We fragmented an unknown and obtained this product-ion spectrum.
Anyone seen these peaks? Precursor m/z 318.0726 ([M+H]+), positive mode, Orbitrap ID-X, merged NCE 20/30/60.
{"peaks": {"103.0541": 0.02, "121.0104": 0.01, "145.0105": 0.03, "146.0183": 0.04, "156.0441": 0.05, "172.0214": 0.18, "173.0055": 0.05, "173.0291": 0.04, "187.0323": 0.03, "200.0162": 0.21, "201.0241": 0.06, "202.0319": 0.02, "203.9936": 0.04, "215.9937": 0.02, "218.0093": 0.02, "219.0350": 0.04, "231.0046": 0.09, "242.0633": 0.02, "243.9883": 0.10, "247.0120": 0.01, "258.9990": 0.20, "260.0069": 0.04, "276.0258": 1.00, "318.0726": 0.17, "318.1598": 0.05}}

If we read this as [M+H]+, the neutral should be 318.0726 - 1.0073 = 317.0653 Da.
A 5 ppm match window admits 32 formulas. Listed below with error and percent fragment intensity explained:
C15H15N3OS2 -1.0 ppm, 98%
C9H14F3N3O4S -1.2 ppm, 93%
C11H12FN3O7 -1.9 ppm, 66%
C7H17ClFN7S2 -1.9 ppm, 79%
We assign C15H15N3OS2, which fits the MS/MS peaks best (-1.0 ppm; RDBE = 10).
Taking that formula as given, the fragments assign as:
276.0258 C12H10N3OS2+, loss of propene (C3H6)
260.0069 C12H8N2OS2+, loss of C3H8N
258.9990 C12H7N2OS2+, loss of C3H9N
243.9883 C12H6NOS2+, loss of C3H10N2
231.0046 C11H7N2S2+, loss of C4H9NO
Correct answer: c1ccc(-c2cc3c(=O)n(N)c(SC(C)C)nc3s2)cc1 with formula C15H15N3OS2
